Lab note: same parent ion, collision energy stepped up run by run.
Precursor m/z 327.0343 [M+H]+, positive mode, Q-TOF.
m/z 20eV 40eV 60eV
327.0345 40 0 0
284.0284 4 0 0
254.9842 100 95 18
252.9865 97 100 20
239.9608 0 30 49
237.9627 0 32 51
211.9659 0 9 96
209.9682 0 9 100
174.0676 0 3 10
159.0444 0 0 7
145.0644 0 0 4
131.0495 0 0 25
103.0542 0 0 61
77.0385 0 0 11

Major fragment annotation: 252.9865 C11H10BrO2+, 237.9627 C10H7BrO2+, 209.9682 C9H7BrO+, 77.0385 C6H5+
Formula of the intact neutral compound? C13H15BrN2O3
Putative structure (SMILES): COc1cc(Br)cc2c1OC1(C)CC2NC(=O)N1C
So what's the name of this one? 4-bromo-6-methoxy-9,10-dimethyl-8-oxa-10,12-diazatricyclo[7.3.1.0,2,7]trideca-2(7),3,5-trien-11-one
